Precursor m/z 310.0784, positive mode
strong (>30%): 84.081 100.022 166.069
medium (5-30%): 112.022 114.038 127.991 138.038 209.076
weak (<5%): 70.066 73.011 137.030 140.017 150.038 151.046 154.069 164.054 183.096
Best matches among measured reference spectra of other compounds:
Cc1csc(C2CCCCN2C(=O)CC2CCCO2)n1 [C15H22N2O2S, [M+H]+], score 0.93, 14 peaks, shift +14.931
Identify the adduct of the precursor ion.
[M+H]+
Mass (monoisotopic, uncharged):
309.0703
Which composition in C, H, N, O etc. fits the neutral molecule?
C14H16ClN3OS
Identify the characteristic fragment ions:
84.081 = tetrahydropyridinium (piperidine type)
SMILES:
C(=O)(c1cc(Cl)c[nH]1)N1CCCCC1c1nc(C)cs1
Which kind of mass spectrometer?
Bruker timsTOF Pro 2
Energy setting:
40 eV
Collision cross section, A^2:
169.6
